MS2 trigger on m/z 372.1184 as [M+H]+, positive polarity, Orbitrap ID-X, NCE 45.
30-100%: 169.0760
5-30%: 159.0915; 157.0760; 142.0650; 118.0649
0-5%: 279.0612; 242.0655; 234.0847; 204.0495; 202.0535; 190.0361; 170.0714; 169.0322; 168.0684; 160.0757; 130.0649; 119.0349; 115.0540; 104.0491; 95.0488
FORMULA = C17H12F3N7
SMILES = c12nc[nH]c1c(N1Cc3cnn(-c4ccccc4)c3C1)nc(C(F)(F)F)n2
